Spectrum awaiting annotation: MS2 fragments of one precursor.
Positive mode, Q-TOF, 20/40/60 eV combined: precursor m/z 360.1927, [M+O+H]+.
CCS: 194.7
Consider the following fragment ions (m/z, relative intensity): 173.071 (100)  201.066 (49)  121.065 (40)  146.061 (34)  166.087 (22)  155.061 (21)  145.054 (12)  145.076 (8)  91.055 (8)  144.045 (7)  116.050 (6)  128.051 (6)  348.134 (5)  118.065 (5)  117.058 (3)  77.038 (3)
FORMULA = C19H25N3O3
SMILES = CCC1CC(C(=O)Nc2ccnn2Cc2ccc(OC)cc2)CCO1
NAME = 2-ethyl-N-{1-[(4-methoxyphenyl)methyl]-1H-pyrazol-5-yl}oxane-4-carboxamide
